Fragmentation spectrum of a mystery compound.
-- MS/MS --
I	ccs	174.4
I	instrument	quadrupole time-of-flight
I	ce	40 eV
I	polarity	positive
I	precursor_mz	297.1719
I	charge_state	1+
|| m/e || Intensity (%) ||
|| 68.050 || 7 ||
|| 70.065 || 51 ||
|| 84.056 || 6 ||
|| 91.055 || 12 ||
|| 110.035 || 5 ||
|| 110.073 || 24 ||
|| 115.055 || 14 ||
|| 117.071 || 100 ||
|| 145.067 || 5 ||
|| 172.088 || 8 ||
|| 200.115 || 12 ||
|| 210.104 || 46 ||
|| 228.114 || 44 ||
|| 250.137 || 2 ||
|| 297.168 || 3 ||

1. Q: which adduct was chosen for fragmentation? [M+H]+
2. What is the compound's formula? C17H20N4O
3. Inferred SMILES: O=C(Nc1ccn(C2CCNC2)n1)C1(c2ccccc2)CC1
4. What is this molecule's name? 1-phenyl-N-[1-(pyrrolidin-3-yl)-1H-pyrazol-3-yl]cyclopropane-1-carboxamide
